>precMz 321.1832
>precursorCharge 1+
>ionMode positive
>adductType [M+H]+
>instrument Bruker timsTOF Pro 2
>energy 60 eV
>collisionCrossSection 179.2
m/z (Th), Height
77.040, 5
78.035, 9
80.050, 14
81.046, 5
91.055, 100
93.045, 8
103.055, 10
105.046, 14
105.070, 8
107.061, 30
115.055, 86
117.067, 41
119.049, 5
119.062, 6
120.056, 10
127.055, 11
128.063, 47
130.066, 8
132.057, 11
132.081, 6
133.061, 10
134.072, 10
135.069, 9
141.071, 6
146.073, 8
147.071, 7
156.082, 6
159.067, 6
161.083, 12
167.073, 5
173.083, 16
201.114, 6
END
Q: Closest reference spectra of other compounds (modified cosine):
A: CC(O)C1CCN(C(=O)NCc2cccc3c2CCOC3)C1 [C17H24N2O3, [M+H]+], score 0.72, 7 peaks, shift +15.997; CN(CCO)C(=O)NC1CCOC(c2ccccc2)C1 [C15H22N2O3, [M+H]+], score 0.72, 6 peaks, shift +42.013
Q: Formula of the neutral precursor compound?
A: C18H20N6
Q: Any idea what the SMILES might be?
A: c1ccc(C2CCCN(c3ncnc4c3nnn4C3CC3)C2)cc1
Q: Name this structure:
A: 1-{3-cyclopropyl-3H-[1,2,3]triazolo[4,5-d]pyrimidin-7-yl}-3-phenylpiperidine
